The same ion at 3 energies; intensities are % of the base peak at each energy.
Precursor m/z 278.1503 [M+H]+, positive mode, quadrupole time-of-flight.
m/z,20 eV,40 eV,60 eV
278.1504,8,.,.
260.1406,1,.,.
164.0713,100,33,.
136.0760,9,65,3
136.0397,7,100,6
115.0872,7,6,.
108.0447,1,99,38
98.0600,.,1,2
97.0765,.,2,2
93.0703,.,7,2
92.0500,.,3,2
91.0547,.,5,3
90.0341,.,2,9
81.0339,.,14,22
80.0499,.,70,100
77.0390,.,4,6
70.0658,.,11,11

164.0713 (C9H10NO2+) dominates at low energy and 80.0499 (C5H6N+) at high energy.
1. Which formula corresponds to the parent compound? C14H19N3O3
2. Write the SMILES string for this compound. N1CCCC(NC(=O)Cc2cccc(OCC)n2)C1=O
